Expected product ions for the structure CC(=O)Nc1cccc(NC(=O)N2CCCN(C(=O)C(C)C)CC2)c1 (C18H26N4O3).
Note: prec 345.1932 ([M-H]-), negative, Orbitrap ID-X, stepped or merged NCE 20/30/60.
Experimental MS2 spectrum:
41.9980 <0.05> = CNO- / 70.0656 <0.21> = C4H8N- / 86.0606 <0.53> = C4H8NO- / 133.0401 <0.39> = C7H5N2O- / 169.1339 <0.28> = C9H17N2O- / 175.0506 <1.00> = C9H7N2O2- / 345.1925 <0.49> = C18H25N4O3-
